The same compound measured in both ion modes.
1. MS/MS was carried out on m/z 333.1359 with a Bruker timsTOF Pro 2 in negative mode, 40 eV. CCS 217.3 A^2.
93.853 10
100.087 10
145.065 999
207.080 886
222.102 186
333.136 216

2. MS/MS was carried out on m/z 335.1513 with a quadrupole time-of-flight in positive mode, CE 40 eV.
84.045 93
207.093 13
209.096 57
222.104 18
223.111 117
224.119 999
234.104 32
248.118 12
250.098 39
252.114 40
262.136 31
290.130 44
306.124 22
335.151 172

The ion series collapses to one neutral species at 334.1432 from 333.1359 as [M-H]-, 334.1440 from 335.1513 as [M+H]+.
Which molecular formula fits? C19H18N4O2
Fragment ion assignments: from the [M+H]+ precursor, 290.130 C18H16N3O+; 252.114 C15H14N3O+; 250.098 C15H12N3O+; 224.119 C14H14N3+; 84.045 C4H6NO+
Proposed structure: Cc1nc2cc(NC(=O)C3CCC(=O)N3)ccc2n1-c1ccccc1
